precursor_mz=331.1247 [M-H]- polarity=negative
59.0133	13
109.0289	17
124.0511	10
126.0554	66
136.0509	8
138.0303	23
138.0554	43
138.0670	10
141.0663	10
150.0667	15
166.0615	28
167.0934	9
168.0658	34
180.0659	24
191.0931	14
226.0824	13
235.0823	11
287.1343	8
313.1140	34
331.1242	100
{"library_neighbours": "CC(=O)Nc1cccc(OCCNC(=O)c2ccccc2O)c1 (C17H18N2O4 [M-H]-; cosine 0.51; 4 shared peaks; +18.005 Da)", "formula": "C12H20N4O7", "precursor_ion": "C12H19N4O7-", "diagnostic_ions": "59.0133 = acetate or sugar cross-ring ion", "rdbe": "5", "class": "Carboxylic acids and derivatives / Carboxylic acid derivatives", "name": "Zanamivir", "smiles": "CC(=O)NC1C(N=C(N)N)C=C(C(=O)O)OC1C(O)C(O)CO", "instrument": "Orbitrap ID-X", "collision_energy": "NCE 20%"}
